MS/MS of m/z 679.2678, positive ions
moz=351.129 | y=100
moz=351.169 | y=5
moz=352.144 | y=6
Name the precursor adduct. [2M+Na]+
So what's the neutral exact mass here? 328.1399
Give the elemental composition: C16H19F3N2O2
Which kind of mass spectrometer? Bruker timsTOF Pro 2
Which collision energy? 40 eV
Collision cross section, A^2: 261.6
